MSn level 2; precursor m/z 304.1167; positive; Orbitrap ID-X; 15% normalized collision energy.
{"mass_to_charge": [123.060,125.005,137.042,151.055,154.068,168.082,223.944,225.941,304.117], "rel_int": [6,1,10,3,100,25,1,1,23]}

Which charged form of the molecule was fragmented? [M+H]+
Give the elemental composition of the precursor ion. C17H19FNOS+
MS2 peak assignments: 168.082 C9H11FNO+; 154.068 C8H12NS+; 137.042 C8H9S+; 123.060 C8H8F+
Neutral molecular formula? C17H18FNOS
Number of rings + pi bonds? 9
Can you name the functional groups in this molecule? amide, benzene ring, thiophene, aryl fluoride
SMILES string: O=C(CCc1ccccc1F)NCC1(c2ccsc2)CC1
